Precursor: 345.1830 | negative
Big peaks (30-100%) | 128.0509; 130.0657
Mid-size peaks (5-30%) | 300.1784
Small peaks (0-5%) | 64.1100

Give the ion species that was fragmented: [M+HCOO]-
Which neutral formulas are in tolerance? C13H27F3N2S (+0.3 ppm), C18H24N2O2 (+3.4 ppm), C13H24F4N2O (+7.7 ppm); 18 CHNOPSFCl formulas within 10 ppm
MolecularFormula: C18H24N2O2
Top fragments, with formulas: 130.0657 C9H8N-, 128.0509 C9H6N-
How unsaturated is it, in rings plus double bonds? 8
Assigned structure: CC1(C)CC(NC(=O)Cc2c[nH]c3ccccc23)C(C)(C)O1
Chemical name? 2-(1H-indol-3-yl)-N-(2,2,5,5-tetramethyloxolan-3-yl)acetamide
Which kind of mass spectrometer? Bruker timsTOF Pro 2
Which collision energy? 60 eV
CCS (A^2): 185.9
